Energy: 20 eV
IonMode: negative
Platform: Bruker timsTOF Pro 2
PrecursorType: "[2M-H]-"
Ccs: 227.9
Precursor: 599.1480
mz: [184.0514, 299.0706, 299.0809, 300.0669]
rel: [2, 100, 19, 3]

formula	C12H16N2O5S
